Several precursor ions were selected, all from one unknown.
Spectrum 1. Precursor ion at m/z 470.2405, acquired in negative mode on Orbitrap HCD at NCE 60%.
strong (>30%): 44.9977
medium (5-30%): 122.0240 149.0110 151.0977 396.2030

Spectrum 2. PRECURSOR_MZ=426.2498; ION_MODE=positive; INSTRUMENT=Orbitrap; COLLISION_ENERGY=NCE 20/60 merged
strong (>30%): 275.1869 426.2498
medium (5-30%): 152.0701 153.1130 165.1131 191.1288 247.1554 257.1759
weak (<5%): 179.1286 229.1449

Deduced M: 425.2423 from 470.2405 as [M+HCOO]-; 425.2425 from 426.2498 as [M+H]+.
- Elemental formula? C23H31N5O3
- Formula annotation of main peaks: from the [M+HCOO]- precursor, 396.2030 C21H26N5O3-
- Structure, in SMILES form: C(C)CNc1cc(N2CCC(CCC(=O)Nc3ccc4c(c3)OCCO4)CC2)ncn1
